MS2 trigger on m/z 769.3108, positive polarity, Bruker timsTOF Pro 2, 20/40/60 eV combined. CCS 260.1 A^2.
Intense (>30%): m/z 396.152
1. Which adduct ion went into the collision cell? [2M+Na]+
2. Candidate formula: C17H22F3N3O3
